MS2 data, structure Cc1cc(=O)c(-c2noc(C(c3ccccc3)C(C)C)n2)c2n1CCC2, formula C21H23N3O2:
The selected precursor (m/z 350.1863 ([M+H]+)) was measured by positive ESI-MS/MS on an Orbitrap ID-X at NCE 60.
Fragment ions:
strong (>30%): 190.0975 91.0539
medium (5-30%): 175.0866 162.0659 158.0837 105.0694
weak (<5%): 163.0867
